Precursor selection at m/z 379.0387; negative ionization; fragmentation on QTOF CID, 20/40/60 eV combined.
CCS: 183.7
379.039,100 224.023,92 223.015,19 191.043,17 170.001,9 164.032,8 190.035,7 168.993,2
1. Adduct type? [M-H]-
2. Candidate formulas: C14H19Cl2N2O4P (+0.1 ppm), C17H14F2N2O2S2 (-1.3 ppm), C12H18ClN4O4PS (-4.0 ppm), C18H13N4O2PS (-9.8 ppm); 202 CHNOPSFCl formulas within 10 ppm
3. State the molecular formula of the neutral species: C17H14F2N2O2S2
4. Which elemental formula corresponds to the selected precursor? C17H13F2N2O2S2-
5. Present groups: sulfonamide; benzene ring; thiazole; aryl fluoride
6. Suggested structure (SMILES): O=S(=O)(Cc1ccccc1)Nc1ncc(Cc2ccc(F)c(F)c2)s1
7. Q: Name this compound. N-{5-[(3,4-difluorophenyl)methyl]-1,3-thiazol-2-yl}-1-phenylmethanesulfonamide
